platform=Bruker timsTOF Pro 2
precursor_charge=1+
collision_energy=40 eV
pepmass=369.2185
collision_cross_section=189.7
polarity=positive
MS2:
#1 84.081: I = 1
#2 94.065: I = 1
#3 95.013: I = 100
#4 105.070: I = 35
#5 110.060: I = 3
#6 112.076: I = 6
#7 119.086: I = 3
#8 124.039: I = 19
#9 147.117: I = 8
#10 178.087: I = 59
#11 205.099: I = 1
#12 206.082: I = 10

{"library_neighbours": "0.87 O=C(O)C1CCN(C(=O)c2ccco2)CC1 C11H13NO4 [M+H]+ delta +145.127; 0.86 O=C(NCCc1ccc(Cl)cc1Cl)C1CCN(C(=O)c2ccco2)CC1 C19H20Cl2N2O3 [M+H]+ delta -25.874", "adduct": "[M+H]+", "candidate_formulas": "C22H28N2O3 (+3.3 ppm), C19H32ClF3O (+5.0 ppm), C19H29F5O (-7.2 ppm), C16H33ClN2O5 (+9.3 ppm), C14H27F3N6O2 (-9.6 ppm); 45 CHNOPSFCl formulas within 10 ppm", "formula": "C22H28N2O3", "smiles": "Cc1cccc(C(C)(C)CNC(=O)C2CCN(C(=O)c3ccco3)CC2)c1"}
